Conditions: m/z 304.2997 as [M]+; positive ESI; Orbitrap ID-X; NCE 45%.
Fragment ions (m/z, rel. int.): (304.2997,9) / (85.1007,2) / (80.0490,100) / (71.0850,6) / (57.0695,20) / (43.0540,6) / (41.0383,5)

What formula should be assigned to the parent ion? C21H38N+. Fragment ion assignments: 80.0490 C5H6N+, 71.0850 C5H11+, 57.0695 C4H9+, 43.0540 C3H7+, 41.0383 C3H5+. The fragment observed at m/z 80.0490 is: C5H6N+. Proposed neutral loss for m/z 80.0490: C16H32. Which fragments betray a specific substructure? 57.0695 = butyl cation. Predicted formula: C21H38N+. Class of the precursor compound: Organoheterocyclic compounds > Pyridines and derivatives > Pyridinium derivatives. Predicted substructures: pyridine; long alkyl chain. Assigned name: Cetylpyridinium. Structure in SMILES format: CCCCCCCCCCCCCCCC[n+]1ccccc1.
